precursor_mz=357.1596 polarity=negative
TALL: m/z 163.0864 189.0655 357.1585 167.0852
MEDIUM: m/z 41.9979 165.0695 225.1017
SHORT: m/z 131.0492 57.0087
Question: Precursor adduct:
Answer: [M-H]-
Question: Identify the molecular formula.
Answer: C23H22N2O2
Question: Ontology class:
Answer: Benzenoids > Benzene and substituted derivatives > Diphenylmethanes
Question: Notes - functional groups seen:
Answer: amide; benzene ring
Question: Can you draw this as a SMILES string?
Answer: O=C(CCc1ccccc1)NNC(=O)C(c1ccccc1)c1ccccc1
Question: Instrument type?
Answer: Orbitrap ID-X
Question: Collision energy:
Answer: NCE 20/30/60 merged
